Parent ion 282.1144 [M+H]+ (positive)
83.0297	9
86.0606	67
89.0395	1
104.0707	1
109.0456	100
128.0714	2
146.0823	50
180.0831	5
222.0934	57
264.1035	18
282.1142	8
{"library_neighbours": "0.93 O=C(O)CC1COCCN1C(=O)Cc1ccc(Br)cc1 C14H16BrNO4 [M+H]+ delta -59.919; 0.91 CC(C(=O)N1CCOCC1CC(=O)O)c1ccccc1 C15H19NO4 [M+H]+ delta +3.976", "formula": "C14H16FNO4", "fragments": "264.1035 C14H15FNO3+; 222.0934 C12H13FNO2+; 146.0823 C6H12NO3+; 109.0456 C7H6F+; 86.0606 C4H8NO+", "smiles": "O=C(O)CC1COCCN1C(=O)Cc1cccc(F)c1", "instrument": "Bruker timsTOF Pro 2", "collision_energy": "stepped 20/40/60 eV", "ccs": "159.7"}
